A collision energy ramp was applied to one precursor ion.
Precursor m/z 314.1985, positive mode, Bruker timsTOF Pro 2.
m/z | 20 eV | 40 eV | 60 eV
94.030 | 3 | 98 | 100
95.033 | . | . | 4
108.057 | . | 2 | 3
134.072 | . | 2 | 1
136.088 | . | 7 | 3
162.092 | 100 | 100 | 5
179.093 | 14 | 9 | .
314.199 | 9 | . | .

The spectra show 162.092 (C10H12NO+) as the strongest signal at low energy, with 94.030 (C5H4NO+) taking its place at high energy.
1. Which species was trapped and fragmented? [M+H]+
2. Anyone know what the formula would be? C17H23N5O
3. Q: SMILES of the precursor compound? O=C(c1cccn1C1CCCC1)N1CCCCC1c1nc[nH]n1
